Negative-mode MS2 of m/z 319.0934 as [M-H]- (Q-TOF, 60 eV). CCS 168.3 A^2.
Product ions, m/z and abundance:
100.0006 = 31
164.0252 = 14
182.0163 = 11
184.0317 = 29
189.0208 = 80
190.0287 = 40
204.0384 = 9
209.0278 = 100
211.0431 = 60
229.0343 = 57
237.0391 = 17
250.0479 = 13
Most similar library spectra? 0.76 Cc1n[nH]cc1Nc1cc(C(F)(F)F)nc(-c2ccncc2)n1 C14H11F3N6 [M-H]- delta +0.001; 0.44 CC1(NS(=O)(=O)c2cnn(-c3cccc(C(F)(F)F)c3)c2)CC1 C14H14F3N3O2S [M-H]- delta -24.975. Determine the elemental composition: C14H11F3N6. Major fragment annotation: 237.0391 C10H4F3N4-; 204.0384 C10H4F2N3-; 184.0317 C10H3FN3-; 182.0163 C10HFN3-. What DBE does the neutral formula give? 11. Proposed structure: c1(-c2ccncc2)nc(Nc2cnn(C)c2)cc(C(F)(F)F)n1.
